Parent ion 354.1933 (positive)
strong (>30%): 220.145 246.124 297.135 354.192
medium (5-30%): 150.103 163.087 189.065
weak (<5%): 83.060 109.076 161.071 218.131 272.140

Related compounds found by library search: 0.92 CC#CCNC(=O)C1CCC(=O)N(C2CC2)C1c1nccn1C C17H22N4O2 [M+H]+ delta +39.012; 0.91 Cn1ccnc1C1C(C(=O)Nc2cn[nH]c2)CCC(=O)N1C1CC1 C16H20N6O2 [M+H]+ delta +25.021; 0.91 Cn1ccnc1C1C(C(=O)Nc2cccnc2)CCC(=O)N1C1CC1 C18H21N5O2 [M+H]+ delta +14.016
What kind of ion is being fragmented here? [M+K]+
Enter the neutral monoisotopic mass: 315.2311
Formula: C19H29N3O
Which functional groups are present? lactam, tertiary amine, benzene ring, piperidine
2D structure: CN(C)CCC1CCN(C2CCc3ccccc3NC2=O)CC1
MS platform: Bruker timsTOF Pro 2
CE: 20 eV
CCS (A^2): 187.0
